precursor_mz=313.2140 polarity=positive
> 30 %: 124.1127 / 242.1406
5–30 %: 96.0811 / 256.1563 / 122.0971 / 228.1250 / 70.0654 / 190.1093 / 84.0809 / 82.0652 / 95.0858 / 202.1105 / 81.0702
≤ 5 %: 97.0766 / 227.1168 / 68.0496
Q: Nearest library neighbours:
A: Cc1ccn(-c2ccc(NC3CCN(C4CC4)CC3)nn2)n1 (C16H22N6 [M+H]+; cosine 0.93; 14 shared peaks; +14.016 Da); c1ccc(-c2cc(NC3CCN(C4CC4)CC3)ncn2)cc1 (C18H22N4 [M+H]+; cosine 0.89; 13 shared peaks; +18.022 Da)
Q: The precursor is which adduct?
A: [M+H]+
Q: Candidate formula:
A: C17H24N6
Q: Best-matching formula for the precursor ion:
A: C17H25N6+
Q: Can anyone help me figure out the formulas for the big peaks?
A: 256.1563 C14H18N5+; 242.1406 C13H16N5+; 228.1250 C12H14N5+; 190.1093 C9H12N5+; 124.1127 C8H14N+; 122.0971 C8H12N+; 96.0811 C6H10N+; 70.0654 C4H8N+
Q: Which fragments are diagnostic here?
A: 84.0809 = tetrahydropyridinium (piperidine type)
Q: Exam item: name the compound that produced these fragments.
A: N-(1-cyclopropylpiperidin-4-yl)-6-(3,5-dimethyl-1H-pyrazol-1-yl)pyridazin-3-amine
Q: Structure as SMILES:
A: Cc1cc(C)n(-c2ccc(NC3CCN(C4CC4)CC3)nn2)n1
Q: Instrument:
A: Bruker timsTOF Pro 2
Q: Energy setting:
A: 40 eV
Q: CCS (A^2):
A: 175.9
